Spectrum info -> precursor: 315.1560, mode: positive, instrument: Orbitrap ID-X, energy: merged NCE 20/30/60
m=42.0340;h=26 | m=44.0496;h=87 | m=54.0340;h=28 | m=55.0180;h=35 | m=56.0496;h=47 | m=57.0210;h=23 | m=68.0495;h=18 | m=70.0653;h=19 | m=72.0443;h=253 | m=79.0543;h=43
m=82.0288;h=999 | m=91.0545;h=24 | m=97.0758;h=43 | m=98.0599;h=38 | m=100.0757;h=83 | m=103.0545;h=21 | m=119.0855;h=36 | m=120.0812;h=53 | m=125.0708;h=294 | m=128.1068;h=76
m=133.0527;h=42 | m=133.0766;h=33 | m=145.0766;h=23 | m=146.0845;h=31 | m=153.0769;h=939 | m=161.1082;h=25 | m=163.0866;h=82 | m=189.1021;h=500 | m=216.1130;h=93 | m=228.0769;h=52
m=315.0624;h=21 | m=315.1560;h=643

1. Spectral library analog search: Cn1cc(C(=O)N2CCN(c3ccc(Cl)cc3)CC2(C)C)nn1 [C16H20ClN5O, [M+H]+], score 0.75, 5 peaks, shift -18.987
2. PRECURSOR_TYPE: [M+H]+
3. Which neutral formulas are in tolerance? C15H18N6O2 (-1.3 ppm), C10H19ClN10 (+1.4 ppm), C13H28FO3PS (+2.0 ppm), C14H22N2O6 (+3.0 ppm); 18 CHNOPSFCl formulas within 5 ppm
4. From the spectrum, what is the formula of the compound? C15H18N6O2
5. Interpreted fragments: 216.1130 C12H14N3O+; 189.1021 C11H13N2O+; 72.0443 C3H6NO+
6. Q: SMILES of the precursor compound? Cc1nn(CCNC(=O)c2cn(C)nn2)c(C)c1-c1ccco1
